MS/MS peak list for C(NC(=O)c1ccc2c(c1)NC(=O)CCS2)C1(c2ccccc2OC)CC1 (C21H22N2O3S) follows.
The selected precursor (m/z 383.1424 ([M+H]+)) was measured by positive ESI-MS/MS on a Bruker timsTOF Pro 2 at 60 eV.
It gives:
dominant: m/z 91.0546 [C7H7+]	105.0706 [C8H9+]	117.0594	121.0653 [C8H9O+]	122.0063 [C6H4NS+]	136.0220 [C7H6NS+]	146.0729 [C10H10O+]	150.0374 [C8H8NS+]	151.0224 [C8H7OS+]	152.0180 [C7H6NOS+]	178.0328 [C9H8NOS+]	206.0279 [C10H8NO2S+]
CCS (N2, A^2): 194.2
